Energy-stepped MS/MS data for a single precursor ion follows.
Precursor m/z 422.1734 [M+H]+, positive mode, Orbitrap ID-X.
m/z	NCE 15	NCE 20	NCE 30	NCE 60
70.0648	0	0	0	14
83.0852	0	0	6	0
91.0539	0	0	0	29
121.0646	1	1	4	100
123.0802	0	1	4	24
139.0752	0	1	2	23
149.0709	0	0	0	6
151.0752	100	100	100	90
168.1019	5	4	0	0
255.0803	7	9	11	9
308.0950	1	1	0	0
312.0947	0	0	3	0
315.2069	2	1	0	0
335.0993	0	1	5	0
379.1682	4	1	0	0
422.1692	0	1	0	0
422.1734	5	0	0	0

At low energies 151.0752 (C9H11O2+) dominates the spectrum; 121.0646 (C8H9O+) does so at high energies.
- Formula: C20H27N3O5S
- Please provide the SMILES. O(C)c1ccc(OC)c(CNC(=O)c2[nH]c(C)c(S(=O)(=O)N3CCCC3)c2C)c1
- Compound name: N-[(2,5-DIMETHOXYPHENYL)METHYL]-3,5-DIMETHYL-4-(PYRROLIDINE-1-SULFONYL)-1H-PYRROLE-2-CARBOXAMIDE
